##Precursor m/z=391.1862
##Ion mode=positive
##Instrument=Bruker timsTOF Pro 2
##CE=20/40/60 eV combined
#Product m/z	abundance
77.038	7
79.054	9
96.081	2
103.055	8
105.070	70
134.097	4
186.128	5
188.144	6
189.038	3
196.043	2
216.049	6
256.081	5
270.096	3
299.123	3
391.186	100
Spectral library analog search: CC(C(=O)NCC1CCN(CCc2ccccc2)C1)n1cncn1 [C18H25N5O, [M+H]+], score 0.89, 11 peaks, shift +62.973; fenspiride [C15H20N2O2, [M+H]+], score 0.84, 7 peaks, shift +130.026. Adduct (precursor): [M+H]+. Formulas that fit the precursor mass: C19H21F3N6 (+2.4 ppm), C21H22N6O2 (-3.8 ppm), C18H28F6S (-6.8 ppm), C23H28ClFO2 (+7.0 ppm), C12H29Cl2FN8O (-9.3 ppm); 105 CHNOPSFCl formulas within 10 ppm. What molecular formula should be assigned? C19H21F3N6. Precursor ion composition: C19H22F3N6+. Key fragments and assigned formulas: 256.081 C10H9F3N5+, 216.049 C7H5F3N5+, 188.144 C13H18N+, 186.128 C13H16N+, 105.070 C8H9+, 103.055 C8H7+, 79.054 C6H7+, 77.038 C6H5+. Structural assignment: FC(F)(F)c1nc(NCC2CCN(CCc3ccccc3)C2)c2nc[nH]c2n1.
